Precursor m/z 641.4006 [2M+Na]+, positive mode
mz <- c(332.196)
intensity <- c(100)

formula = C16H27N3O3
precursor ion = C32H54N6NaO6+
instrument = Bruker timsTOF Pro 2
collision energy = 60 eV
ccs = 254.6
